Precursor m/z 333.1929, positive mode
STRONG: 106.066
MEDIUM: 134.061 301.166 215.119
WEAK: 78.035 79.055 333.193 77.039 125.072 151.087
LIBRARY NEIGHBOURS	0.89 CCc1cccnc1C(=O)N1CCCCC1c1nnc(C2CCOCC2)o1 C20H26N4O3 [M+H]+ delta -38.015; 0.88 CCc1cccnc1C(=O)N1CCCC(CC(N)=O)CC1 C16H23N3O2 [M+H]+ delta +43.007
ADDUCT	[M+H]+
CANDIDATE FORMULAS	C17H24N4O3 (+2.4 ppm), C15H21FN8 (-5.1 ppm), C11H25N8O2P (+5.5 ppm); 25 CHNOPSFCl formulas within 10 ppm
FORMULA	C17H24N4O3
NAME	(3aR,7aS)-5-(3-ethylpyridine-2-carbonyl)-1-(2-methoxyethyl)-octahydro-1H-imidazo[4,5-c]pyridin-2-one
SMILES	CCc1cccnc1C(=O)N1CCC2C(C1)NC(=O)N2CCOC
INSTRUMENT	Bruker timsTOF Pro 2
COLLISION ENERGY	40 eV
CCS	171.0
